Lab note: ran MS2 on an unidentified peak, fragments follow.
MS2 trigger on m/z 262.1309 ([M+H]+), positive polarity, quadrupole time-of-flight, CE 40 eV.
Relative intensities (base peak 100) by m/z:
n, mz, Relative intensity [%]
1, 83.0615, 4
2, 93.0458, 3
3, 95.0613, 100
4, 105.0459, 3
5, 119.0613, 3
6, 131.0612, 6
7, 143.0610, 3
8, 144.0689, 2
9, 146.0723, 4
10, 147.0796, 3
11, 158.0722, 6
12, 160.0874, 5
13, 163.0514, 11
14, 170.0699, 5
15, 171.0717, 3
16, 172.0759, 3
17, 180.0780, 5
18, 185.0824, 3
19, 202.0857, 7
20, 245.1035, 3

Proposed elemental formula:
C12H15N5O2
Structure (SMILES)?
COc1ncc(NCc2ccnn2C)cc1C(N)=O
